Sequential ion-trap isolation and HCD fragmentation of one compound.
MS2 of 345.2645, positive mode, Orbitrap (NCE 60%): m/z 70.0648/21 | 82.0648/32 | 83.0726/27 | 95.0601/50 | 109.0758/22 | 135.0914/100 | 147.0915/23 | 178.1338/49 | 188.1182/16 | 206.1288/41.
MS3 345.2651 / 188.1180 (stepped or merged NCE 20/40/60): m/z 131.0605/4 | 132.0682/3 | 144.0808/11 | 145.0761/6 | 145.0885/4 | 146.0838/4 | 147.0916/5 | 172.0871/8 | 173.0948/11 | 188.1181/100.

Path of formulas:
C20H33N4O+, minus C9H19NO gives C11H14N3+
ADDUCT: [M+H]+
FORMULA: C20H32N4O
SMILES: CN1CCC(C(=O)NCC2CCC3(CC2)CC3)C(c2ccnn2C)C1
